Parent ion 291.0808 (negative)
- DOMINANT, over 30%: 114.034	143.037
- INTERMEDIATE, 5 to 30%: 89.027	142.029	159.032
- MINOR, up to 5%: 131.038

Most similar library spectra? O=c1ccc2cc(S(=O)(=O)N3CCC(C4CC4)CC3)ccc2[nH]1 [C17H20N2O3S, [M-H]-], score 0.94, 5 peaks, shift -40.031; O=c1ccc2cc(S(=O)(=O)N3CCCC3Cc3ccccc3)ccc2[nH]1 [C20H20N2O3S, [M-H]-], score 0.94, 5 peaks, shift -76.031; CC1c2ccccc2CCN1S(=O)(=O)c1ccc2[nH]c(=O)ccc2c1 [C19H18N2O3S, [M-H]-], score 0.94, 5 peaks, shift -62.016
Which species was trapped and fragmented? [M-H]-
What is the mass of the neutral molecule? 292.0882
Possible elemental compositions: C14H16N2O3S (-0.3 ppm), C14H13F5O (-2.0 ppm), C12H21O4PS (-6.0 ppm), C10H16N2O8 (-8.9 ppm); 47 CHNOPSFCl formulas within 10 ppm
Formula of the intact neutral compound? C14H16N2O3S
Top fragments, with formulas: 143.037 C9H5NO-, 142.029 C9H4NO-, 114.034 C8H4N-
Neutral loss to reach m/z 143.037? C5H10NO2S
Suggested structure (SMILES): CCC1CN(S(=O)(=O)c2ccc3[nH]c(=O)ccc3c2)C1
Name: 6-[(3-ethylazetidin-1-yl)sulfonyl]-1,2-dihydroquinolin-2-one
Instrument: Bruker timsTOF Pro 2
Which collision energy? 60 eV
Collision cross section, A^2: 167.5
